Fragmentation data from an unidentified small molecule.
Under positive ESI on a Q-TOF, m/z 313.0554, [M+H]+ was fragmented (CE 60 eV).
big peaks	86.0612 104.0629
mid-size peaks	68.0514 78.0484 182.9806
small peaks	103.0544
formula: C13H17BrN2O2
groups: amide; alcohol; secondary amine; benzene ring; pyrrolidine; aryl bromide
smiles: O=C(NCCc1ccc(Br)cc1)C1CC(O)CN1
